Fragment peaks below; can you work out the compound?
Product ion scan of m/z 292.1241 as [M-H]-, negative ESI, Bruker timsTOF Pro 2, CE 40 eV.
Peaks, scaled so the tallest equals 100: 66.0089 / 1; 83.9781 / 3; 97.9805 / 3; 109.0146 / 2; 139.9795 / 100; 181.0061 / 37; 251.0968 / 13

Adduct [M-H]- -> M = 292.1241 + 1.0073 = 293.1314 Da
Candidates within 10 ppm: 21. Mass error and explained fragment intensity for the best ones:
C14H25Cl2NO +0.2 ppm, 96%
C13H19N5OS +1.2 ppm, 100%
C10H20FN5O2S -2.7 ppm, 76%
C15H20ClN3O +6.4 ppm, 99%
C14H20N3O2P +7.0 ppm, 75%
Fragment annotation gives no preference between C13H19N5OS and C15H20ClN3O; C13H19N5OS is the formula (+1.2 ppm, RDBE 7).
My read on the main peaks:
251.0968 C11H15N4OS-, loss of acetonitrile (C2H3N)
181.0061 C5H3N5OS-, loss of C8H15
Assign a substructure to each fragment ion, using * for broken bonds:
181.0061 *Sc1nnc2nc(O)c(C)nn12
Spectrum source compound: Cc1nn2c(SCC3CCCCCC3)nnc2nc1O, C13H19N5OS.
